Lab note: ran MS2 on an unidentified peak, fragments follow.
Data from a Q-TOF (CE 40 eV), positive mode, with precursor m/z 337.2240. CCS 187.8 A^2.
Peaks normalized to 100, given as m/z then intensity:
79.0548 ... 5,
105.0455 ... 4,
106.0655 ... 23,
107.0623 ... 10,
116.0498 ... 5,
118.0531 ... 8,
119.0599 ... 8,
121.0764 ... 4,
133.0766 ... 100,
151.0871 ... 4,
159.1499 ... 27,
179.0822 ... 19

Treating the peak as [M+H]+ leaves a neutral of 337.2240 - 1.0073 = 336.2167 Da.
Of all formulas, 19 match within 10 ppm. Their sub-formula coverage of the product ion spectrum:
C10H28N10OS -0.3 ppm, 23%
C17H28N4O3 +1.7 ppm, 92%
C12H29ClN8O +4.3 ppm, 25%
C15H25FN8 -5.6 ppm, 69%
C13H24N10O +9.7 ppm, 83%
C17H28N4O3 is favoured by the fragmentation data (+1.7 ppm; RDBE 6).
Assigned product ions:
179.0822 C9H11N2O2+, loss of C8H18N2O
159.1499 C8H19N2O+, loss of C9H10N2O2
133.0766 C8H9N2+, loss of C9H20N2O3
119.0599 C7H7N2+, loss of C10H22N2O3
118.0531 C7H6N2+, loss of C10H23N2O3
107.0623 C6H7N2+, loss of C11H22N2O3
106.0655 C7H8N+, loss of C10H21N3O3
What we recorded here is 1-(2-methoxyethyl)-2-methyl-4-[3-(oxan-4-yl)-1H-pyrazole-4-carbonyl]piperazine, with formula C17H28N4O3 and SMILES COCCN1CCN(C(=O)c2c[nH]nc2C2CCOCC2)CC1C.
